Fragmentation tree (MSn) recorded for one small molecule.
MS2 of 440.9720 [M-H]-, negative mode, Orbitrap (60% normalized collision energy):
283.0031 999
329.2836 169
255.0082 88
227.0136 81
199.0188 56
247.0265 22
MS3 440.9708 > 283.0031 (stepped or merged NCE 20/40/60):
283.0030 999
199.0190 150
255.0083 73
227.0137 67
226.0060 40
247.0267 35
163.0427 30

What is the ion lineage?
C17H11Cl2N2O6S- -(C7H4Cl2)-> C10H7N2O6S-
formula	C17H12Cl2N2O6S
smiles	CS(=O)(=O)Oc1ccc2c(NC(N)=O)c(C(=O)c3ccc(Cl)cc3Cl)oc2c1
name	Lirimilast
